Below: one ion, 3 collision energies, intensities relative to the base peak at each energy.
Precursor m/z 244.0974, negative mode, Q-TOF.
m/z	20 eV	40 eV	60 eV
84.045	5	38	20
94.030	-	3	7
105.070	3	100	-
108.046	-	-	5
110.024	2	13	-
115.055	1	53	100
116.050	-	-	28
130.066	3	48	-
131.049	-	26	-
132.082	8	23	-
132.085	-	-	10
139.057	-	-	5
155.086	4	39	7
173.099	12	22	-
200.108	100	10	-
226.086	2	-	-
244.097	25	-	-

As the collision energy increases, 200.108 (C13H14NO-) gives way to 115.055 (C9H7-) as the dominant ion.
ADDUCT: [M-H]-
FORMULA: C14H15NO3
SMILES: C1(CNC(=O)C2CC2C(=O)O)Cc2ccccc21
